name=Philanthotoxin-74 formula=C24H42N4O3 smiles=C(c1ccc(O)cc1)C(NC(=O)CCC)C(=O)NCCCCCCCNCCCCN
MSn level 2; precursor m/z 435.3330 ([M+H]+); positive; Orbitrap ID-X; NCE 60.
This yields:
55.0541:6%
72.0805:72%
91.0542:5%
114.1277:11%
119.0491:5%
131.1540:4%
136.0755:100%
185.2014:19%
